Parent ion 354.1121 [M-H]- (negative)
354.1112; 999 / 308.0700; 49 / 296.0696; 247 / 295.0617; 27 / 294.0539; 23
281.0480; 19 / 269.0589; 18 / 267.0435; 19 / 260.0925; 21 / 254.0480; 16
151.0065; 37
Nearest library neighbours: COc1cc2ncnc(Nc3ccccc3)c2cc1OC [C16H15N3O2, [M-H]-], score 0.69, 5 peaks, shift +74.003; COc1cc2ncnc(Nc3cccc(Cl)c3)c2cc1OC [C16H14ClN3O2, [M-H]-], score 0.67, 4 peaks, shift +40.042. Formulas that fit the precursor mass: C10H22ClN7O3S (+0.1 ppm), C18H26ClNS2 (-0.4 ppm), C18H18ClN5O (-1.7 ppm), C13H15F2N7O3 (-3.0 ppm), C15H19ClFN5O2 (-4.9 ppm); 40 CHNOPSFCl formulas within 5 ppm. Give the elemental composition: C18H18ClN5O. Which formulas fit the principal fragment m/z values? 308.0700 C16H11ClN5-; 296.0696 C15H11ClN5-. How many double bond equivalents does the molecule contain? 12. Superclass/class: Benzenoids > Benzene and substituted derivatives > Aniline and substituted anilines. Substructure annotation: alcohol; aniline nitrogen; benzene ring; pyridine; pyrimidine; aryl chloride. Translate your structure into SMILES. OCCCNc1cc(-c2ccnc(Nc3cccc(Cl)c3)n2)ccn1. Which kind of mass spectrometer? Orbitrap ID-X. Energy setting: stepped or merged NCE 20/45/60.
